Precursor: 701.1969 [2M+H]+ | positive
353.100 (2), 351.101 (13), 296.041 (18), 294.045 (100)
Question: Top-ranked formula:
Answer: C16H16ClFN4O2
Question: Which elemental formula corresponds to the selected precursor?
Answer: C32H33Cl2F2N8O4+
Question: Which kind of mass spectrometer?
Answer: Bruker timsTOF Pro 2
Question: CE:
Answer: 40 eV
Question: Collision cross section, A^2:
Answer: 252.5
